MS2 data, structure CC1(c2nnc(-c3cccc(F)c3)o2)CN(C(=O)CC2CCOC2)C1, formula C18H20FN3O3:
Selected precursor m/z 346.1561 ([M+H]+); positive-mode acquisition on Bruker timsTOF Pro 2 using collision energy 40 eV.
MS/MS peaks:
INTENSE [> 30 %]:
205.078
MODERATE [5–30 %]:
162.072, 177.083
FAINT [≤ 5 %]:
69.034, 122.041, 234.105
CCS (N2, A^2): 186.3
